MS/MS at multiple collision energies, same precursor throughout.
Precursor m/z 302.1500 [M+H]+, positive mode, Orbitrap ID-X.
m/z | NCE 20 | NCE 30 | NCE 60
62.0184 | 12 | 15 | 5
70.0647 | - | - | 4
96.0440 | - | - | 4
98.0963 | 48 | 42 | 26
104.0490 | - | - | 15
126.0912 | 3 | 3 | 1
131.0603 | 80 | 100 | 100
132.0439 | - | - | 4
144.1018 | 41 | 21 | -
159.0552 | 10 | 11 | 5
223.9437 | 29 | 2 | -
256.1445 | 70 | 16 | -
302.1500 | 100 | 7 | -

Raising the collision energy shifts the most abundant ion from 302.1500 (C16H20N3O3+) to 131.0603 (C8H7N2+).
Product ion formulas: 256.1445 C15H18N3O+; 159.0552 C9H7N2O+; 144.1018 C7H14NO2+; 131.0603 C8H7N2+; 104.0490 C7H6N+; 98.0963 C6H12N+
Suggest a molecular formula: C16H19N3O3
2D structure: n1cc(CC(=O)N2CCCC(C)(C(=O)O)C2)c2ccccn12
